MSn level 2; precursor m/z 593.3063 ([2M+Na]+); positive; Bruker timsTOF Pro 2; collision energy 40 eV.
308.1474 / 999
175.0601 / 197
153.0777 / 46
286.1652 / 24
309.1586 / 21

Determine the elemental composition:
C15H19N5O
Assign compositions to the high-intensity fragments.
308.1474 C15H19N5NaO+; 175.0601 C6H8N4NaO+; 153.0777 C6H9N4O+
Q: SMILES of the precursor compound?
n1cn(CC)c(CNC(=O)N2CCc3ccccc3C2)n1
